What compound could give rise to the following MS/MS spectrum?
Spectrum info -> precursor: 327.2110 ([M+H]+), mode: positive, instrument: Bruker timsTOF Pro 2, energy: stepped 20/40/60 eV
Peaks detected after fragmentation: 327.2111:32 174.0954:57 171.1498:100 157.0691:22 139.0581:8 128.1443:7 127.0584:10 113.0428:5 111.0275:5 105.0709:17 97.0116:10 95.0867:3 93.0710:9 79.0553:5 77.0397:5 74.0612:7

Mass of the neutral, [M+H]+ basis: 327.2110 - 1.0073 = 326.2037 Da
Mass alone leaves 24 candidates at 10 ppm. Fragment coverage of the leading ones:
C14H31FN2O3S -0.7 ppm, 67%
C17H30N2O2S +2.8 ppm, 100%
C10H27FN8OS +7.6 ppm, 82%
C12H28F2N6S -8.3 ppm, 76%
With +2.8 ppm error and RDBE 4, C17H30N2O2S fits the fragments better than the alternatives.
Observed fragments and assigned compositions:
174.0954 C8H16NOS+, loss of C9H15NO
171.1498 C9H19N2O+, loss of C8H12OS
157.0691 C8H13OS+, loss of C9H18N2O
139.0581 C8H11S+, loss of C9H20N2O2
127.0584 C7H11S+, loss of C10H20N2O2
105.0709 C8H9+, loss of C9H22N2O2S
97.0116 C5H5S+, loss of C12H26N2O2
93.0710 C7H9+, loss of C10H22N2O2S
74.0612 C3H8NO+, loss of C14H23NOS
These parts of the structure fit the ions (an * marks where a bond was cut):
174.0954 *NC1CCOC2(CCSC2)C1
171.1498 *NC(=O)NCCC1CCCCC1
157.0691 *C1CCOC2(CCSC2)C1
97.0116 *CC1(*)CCSC1
ID: O=C(NCCC1CCCCC1)NC1CCOC2(CCSC2)C1  FORMULA: C17H30N2O2S
